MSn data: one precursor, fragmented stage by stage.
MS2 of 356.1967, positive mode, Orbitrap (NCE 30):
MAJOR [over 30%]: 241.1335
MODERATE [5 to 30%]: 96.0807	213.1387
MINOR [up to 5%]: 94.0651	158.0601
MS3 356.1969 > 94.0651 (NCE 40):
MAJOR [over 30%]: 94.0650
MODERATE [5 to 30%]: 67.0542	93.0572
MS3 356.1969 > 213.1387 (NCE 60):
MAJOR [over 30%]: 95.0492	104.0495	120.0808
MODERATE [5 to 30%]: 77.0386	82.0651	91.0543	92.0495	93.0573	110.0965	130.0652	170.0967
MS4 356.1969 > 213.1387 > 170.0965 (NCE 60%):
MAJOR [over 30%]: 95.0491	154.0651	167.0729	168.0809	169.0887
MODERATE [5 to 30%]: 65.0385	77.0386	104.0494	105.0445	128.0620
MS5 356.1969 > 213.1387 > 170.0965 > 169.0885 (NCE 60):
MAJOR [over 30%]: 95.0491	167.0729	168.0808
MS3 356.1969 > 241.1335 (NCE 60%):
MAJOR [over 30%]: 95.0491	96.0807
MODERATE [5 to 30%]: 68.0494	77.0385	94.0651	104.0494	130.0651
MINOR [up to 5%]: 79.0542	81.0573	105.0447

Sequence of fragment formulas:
C20H26N3O3+ -(C14H18N2O3)-> C6H8N+
C20H26N3O3+ -(C6H9NO3)-> C14H17N2+ -(C2H5N)-> C12H12N+ -(H)-> C12H11N+
C20H26N3O3+ -(C5H9NO2)-> C15H17N2O+
{"adduct": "[M+H]+", "formula": "C20H25N3O3", "smiles": "N1(C(=O)C2CCCCN2Cc2cc(-c3ccccc3)no2)CCOCC1"}
